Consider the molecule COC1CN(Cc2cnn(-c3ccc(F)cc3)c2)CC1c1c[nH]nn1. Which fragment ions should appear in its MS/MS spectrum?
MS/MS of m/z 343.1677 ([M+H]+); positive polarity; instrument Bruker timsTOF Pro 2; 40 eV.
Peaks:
175.067 100
146.041 11
148.057 11
135.049 4
155.061 3
122.041 3
